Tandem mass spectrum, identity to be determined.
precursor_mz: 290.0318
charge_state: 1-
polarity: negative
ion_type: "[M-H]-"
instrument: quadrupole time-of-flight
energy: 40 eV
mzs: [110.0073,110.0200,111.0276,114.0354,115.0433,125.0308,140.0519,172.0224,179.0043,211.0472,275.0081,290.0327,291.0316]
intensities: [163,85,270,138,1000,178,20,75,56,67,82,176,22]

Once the [M-H]- adduct is accounted for, M = 290.0318 + 1.0073 = 291.0391 Da.
Candidate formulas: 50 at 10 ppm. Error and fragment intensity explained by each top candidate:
C14H13NO2S2 +1.1 ppm, 99%
C11H14FNO3S2 -2.9 ppm, 96%
C11H11F2NO4S +4.8 ppm, 99%
C7H16ClFN3O2PS +6.0 ppm, 99%
C7H10FN7OS2 +6.4 ppm, 96%
Tie-break: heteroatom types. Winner C14H13NO2S2 (+1.1 ppm, RDBE 9); runner-up C11H11F2NO4S needs more element kinds.
Proposed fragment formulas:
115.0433 C8H5N-, loss of C6H7O2S2
114.0354 C8H4N-, loss of C6H8O2S2
111.0276 C6H7S-, loss of C8H5NO2S
110.0200 C6H6S-, loss of C8H6NO2S
110.0073 C5H4NS-, loss of C9H8O2S
With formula C14H13NO2S2, the structure that explains the spectrum is C#Cc1cccc(NS(=O)(=O)c2ccc(CC)s2)c1.
